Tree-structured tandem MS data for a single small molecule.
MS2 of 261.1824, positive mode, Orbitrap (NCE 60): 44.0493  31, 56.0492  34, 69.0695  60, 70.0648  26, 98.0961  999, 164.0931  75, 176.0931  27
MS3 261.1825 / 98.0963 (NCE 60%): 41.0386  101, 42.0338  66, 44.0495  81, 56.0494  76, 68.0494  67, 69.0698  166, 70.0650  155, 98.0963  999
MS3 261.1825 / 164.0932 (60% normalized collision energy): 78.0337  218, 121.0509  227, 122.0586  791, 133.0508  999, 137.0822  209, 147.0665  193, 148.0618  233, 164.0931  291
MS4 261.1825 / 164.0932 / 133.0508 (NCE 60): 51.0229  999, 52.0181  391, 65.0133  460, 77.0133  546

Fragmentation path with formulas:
C13H21N6+, minus C7H9N5 gives C6H12N+
C13H21N6+, minus C6H11N gives C7H10N5+, minus CH5N gives C6H5N4+
Which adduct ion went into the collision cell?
[M+H]+
Which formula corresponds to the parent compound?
C13H20N6
Structure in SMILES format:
CN(CC1CCNCC1)c1ncnc2c1cnn2C
